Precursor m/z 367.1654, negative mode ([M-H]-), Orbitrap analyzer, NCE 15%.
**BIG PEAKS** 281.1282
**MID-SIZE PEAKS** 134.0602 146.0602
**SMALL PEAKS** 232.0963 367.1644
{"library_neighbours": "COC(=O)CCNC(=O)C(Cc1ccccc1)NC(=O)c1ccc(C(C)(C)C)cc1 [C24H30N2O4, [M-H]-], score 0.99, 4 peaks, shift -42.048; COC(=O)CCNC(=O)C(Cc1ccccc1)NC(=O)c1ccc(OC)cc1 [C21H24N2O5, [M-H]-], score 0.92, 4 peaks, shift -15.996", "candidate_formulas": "C17H28F3O3P (-0.4 ppm), C12H23F3N8S (+2.2 ppm), C21H24N2O4 (-2.5 ppm), C21H30ClFS (-3.8 ppm); 32 CHNOPSFCl formulas within 5 ppm", "formula": "C21H24N2O4", "fragments": "281.1282 C17H17N2O2-; 146.0602 C9H8NO-; 134.0602 C8H8NO-", "smiles": "COC(=O)CCNC(=O)C(Cc1ccccc1)NC(=O)c1ccc(C)cc1"}
